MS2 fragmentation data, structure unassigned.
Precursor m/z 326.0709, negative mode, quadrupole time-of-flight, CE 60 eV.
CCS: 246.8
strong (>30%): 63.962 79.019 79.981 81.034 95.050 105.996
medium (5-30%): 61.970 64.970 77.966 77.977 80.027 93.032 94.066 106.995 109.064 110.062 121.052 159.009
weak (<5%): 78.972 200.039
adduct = [M-H]-
formula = C14H17NO6S
name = 4-{[1-(furan-2-yl)propan-2-yl]sulfamoyl}-2,5-dimethylfuran-3-carboxylic acid
smiles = Cc1oc(C)c(S(=O)(=O)NC(C)Cc2ccco2)c1C(=O)O
